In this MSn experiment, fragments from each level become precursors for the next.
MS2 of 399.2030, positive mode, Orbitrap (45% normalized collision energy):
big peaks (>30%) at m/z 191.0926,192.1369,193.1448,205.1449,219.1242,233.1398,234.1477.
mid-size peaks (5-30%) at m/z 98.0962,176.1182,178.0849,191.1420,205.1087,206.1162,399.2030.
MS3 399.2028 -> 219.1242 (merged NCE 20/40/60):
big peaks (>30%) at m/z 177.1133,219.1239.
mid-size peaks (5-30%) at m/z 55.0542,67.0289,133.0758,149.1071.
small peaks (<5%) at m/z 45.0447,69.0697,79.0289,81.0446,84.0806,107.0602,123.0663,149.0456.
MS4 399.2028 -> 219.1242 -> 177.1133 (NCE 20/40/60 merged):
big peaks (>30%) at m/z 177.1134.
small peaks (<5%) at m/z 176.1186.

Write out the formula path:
C21H27N4O4+ -(C10H12O3)-> C11H15N4O+ -(C2H2O)-> C9H13N4+
How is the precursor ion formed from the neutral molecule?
[M+H]+
Suggest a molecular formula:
C21H26N4O4
Elucidated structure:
COc1cc(C(C)=O)ccc1OCC(=O)Nc1cc(N2CCC(C)CC2)ncn1
